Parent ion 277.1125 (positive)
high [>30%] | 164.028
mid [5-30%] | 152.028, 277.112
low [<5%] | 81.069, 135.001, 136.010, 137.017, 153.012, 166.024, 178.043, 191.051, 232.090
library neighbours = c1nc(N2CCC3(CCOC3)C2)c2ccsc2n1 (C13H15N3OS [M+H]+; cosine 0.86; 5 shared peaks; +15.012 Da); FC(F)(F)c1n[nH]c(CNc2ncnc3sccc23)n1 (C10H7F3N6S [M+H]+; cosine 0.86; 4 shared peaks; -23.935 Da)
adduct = [M+H]+
neutral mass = 276.1045
candidate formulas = C13H16N4OS (+2.7 ppm), C11H18FN2O3P (+4.8 ppm), C14H17N2O2P (+8.9 ppm), C10H20N4OS2 (-9.5 ppm); 25 CHNOPSFCl formulas within 10 ppm
formula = C13H16N4OS
fragments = 164.028 C7H6N3S+, 152.028 C6H6N3S+, 137.017 C6H5N2S+
smiles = C1CC(C(N)=O)CN(c2ncnc3ccsc23)C1C
instrument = Bruker timsTOF Pro 2
collision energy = 40 eV
ccs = 161.4
